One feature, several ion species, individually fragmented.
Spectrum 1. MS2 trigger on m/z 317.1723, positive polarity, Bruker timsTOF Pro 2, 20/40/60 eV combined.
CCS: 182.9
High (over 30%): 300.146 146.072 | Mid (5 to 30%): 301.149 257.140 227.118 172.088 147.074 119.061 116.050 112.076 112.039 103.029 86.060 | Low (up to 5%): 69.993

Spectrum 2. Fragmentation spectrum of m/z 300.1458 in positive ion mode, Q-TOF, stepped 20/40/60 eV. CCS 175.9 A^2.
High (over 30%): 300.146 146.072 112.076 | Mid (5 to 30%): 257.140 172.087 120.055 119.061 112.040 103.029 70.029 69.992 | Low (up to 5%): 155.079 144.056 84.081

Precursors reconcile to 316.1650 from 317.1723 as [M+H]+; 316.1651 from 300.1458 as [M+H-NH3]+.
Question: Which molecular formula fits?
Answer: C15H20N6O2
Question: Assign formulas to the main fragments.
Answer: from the [M+H-NH3]+ precursor, 257.140 C14H17N4O+, 172.087 C10H10N3+, 146.072 C8H8N3+, 112.076 C6H10NO+, 103.029 C6H3N2+
Question: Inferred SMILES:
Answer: C1CN(c2cc(C#N)ccn2)CCN1CCCC(=O)NC(N)=O
